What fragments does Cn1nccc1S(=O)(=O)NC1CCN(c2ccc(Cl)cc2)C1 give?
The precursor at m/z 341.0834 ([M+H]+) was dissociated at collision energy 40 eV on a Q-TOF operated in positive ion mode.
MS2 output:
tall, 30-100%: 125.016; 138.011; 140.027; 153.035; 154.042; 178.043; 179.050; 180.058
medium, 5-30%: 111.000; 130.066; 144.082; 145.089; 152.027; 166.042; 195.069; 196.077
CCS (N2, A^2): 176.5
